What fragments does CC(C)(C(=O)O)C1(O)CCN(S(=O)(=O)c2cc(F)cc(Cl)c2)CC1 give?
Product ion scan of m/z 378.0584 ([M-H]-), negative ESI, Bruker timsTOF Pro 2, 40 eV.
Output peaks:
# abundant
87.046 [C4H7O2-]	192.953 [C6H3ClFO2S-]	207.964 [C6H4ClFNO2S-]	290.007 [C11H10ClFNO3S-]
# less abundant
69.035 [C4H5O-]	144.001	316.058 [C14H16ClFNO2S-]
# low abundance
128.991 [C6H3ClF-]	272.040
Ion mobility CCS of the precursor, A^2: 184.2
